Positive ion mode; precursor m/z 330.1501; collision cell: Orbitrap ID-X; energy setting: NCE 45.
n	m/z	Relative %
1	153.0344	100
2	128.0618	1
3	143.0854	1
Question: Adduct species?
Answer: [M+H]+
Question: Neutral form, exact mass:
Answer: 329.1427
Question: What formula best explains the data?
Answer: C19H20FNO3
Question: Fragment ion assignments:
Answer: 153.0344 C8H6FO2+
Question: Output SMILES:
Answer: COc1ccc(C(=O)NCC(O)(c2ccccc2)C2CC2)cc1F
